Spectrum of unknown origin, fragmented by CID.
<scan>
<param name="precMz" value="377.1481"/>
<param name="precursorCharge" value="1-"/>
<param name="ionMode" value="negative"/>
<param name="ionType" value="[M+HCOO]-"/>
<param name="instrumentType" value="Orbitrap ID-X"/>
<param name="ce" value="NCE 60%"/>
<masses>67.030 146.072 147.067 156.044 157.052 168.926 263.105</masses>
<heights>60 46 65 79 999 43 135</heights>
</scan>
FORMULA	C17H16N8
CLASS	Organoheterocyclic compounds > Benzimidazoles
GROUPS	aniline nitrogen, benzene ring, imidazole, pyrazole, pyrimidine
SMILES	c1cc(Nc2cc(C3CC3)[nH]n2)nc(Nc2ccc3nc[nH]c3c2)n1
